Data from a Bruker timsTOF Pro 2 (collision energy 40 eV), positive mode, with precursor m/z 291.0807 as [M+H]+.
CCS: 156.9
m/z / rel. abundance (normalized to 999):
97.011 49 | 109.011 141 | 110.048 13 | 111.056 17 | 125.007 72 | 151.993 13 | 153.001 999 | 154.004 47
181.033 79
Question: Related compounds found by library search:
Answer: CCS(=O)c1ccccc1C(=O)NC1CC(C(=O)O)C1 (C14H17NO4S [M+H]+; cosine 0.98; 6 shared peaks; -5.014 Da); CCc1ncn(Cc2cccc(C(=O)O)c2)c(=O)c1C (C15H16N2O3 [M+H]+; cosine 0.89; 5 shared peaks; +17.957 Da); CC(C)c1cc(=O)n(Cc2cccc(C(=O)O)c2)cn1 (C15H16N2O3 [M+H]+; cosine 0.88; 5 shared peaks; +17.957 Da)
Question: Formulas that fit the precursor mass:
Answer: C14H14N2O3S (+3.1 ppm), C17H10F4 (+5.4 ppm), C6H19ClN6OS2 (-5.5 ppm); 54 CHNOPSFCl formulas within 10 ppm
Question: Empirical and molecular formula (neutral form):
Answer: C14H14N2O3S
Question: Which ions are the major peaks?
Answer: 181.033 C9H9O2S+; 153.001 C7H5O2S+; 125.007 C6H5OS+; 109.011 C6H5S+; 97.011 C5H5S+
Question: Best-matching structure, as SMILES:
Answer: CCS(=O)c1ccccc1C(=O)Nc1ncccc1O
Question: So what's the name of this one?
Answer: 2-(ethanesulfinyl)-N-(3-hydroxypyridin-2-yl)benzamide
